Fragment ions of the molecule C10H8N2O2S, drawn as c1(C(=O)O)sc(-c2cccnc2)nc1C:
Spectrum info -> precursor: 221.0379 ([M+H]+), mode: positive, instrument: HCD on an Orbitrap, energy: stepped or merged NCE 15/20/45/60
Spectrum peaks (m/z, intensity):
+++, >30%: m/z 221.038 [C10H9N2O2S+]
++, 5-30%: m/z 44.979	73.010	105.044	150.037	177.048 [C9H9N2S+]
